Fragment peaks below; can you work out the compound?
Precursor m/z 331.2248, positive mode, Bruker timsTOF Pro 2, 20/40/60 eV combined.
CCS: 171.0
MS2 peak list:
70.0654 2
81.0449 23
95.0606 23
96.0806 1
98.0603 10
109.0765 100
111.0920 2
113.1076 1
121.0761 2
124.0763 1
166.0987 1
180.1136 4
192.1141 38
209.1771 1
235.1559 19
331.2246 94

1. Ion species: [M+H]+
2. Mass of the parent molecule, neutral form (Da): 330.2168
3. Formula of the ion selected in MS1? C17H27N6O+
4. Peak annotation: 192.1141 C10H14N3O+; 109.0765 C6H9N2+; 81.0449 C4H5N2+
5. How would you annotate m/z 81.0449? C4H5N2+
6. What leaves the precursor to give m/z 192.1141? C7H13N3
7. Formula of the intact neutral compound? C17H26N6O
8. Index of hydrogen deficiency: 8
9. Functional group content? amide; tertiary amine; imidazole; pyrazole
10. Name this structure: 1-{4-[(1-ethyl-1H-imidazol-2-yl)methyl]-1,4-diazepan-1-yl}-2-(1H-pyrazol-1-yl)propan-1-one
11. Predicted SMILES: CCn1ccnc1CN1CCCN(C(=O)C(C)n2cccn2)CC1
